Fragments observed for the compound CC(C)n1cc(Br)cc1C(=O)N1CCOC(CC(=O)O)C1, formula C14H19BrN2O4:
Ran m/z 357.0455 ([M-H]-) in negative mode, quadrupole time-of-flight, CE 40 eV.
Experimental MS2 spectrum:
strong (>30%): 143.946 [C4H3BrN-]
medium (5-30%): 185.992 [C7H9BrN-] 229.982
weak (<5%): 78.919 [Br-] 230.978 [C7H8BrN2O2-]
Ion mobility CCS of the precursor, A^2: 176.5
